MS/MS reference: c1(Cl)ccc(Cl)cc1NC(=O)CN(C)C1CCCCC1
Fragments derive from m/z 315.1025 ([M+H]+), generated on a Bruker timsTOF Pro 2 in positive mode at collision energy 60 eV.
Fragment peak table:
> 30 %: 83.0854 [C6H11+]
5–30 %: 126.1275 [C8H16N+]; 127.0191
≤ 5 %: 84.0806 [C5H10N+]; 90.0335 [C6H4N+]; 126.0098 [C6H5ClN+]
CCS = 178.0
